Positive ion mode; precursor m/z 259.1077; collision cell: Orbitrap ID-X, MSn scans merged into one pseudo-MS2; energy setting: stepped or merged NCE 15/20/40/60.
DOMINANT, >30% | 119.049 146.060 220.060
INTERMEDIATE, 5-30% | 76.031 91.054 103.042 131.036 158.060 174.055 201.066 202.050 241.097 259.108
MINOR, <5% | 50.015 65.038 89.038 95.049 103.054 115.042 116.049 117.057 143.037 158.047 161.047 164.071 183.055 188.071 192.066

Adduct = [M+H]+
Candidate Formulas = C14H14N2O3 (-0.1 ppm), C12H16F2N2S (+0.8 ppm), C7H20ClN4O2P (-3.2 ppm), C9H15ClN6O (+3.2 ppm), C8H15N6O2P (+3.9 ppm); 13 CHNOPSFCl formulas within 5 ppm
Formula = C14H14N2O3
Fragments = 202.050 C11H8NO3+, 174.055 C10H8NO2+, 146.060 C9H8NO+
Smiles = COc1ccc2[nH]c(=O)c(C(=O)NC3CC3)cc2c1
